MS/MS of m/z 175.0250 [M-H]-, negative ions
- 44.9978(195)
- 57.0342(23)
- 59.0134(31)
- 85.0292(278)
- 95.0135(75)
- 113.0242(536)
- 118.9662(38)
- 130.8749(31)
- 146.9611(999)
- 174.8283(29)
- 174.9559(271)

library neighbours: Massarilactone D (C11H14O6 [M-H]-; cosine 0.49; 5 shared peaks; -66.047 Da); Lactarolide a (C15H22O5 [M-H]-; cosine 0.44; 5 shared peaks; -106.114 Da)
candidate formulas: C6H8O6 (+1.1 ppm), C7H12OS2 (-3.9 ppm)
formula: C6H8O6
instrument: Orbitrap ID-X
collision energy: 15% (normalized)
